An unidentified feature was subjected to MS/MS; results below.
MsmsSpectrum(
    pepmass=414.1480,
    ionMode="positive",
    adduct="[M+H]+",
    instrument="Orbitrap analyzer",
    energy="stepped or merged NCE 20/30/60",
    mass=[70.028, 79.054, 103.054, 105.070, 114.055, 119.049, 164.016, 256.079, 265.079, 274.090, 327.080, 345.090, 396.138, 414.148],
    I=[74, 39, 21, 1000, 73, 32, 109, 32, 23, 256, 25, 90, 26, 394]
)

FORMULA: C21H23N3O4S
SMILES: Cc1cccc(CN2N=C(C(=O)N3CCOCC3)S(=O)(=O)c3ccc(C)cc32)c1
